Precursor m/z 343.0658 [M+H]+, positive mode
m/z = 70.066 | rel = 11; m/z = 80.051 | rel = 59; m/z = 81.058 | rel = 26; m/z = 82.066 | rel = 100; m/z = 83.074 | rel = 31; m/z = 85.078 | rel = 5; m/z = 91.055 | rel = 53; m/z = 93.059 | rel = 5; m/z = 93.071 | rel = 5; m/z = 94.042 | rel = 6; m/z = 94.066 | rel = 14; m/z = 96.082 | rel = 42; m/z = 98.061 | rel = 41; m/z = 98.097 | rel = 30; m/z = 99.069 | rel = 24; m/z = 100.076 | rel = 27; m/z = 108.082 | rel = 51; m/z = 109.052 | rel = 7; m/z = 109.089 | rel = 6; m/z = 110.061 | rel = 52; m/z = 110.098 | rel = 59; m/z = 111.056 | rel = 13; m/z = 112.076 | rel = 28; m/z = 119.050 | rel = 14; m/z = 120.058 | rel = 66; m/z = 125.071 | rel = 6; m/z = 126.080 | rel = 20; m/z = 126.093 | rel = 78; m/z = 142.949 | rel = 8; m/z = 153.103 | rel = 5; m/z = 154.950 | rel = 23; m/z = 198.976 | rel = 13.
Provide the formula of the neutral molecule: C14H19BrN2O3
Precursor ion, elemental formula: C14H20BrN2O3+
Q: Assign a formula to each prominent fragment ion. 126.093 C7H12NO+; 120.058 C8H8O+; 82.066 C5H8N+
Structure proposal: NC(=O)C1(O)CCCN(CCOc2ccccc2Br)C1
MS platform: Bruker timsTOF Pro 2
CE: 60 eV
Collision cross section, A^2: 167.2
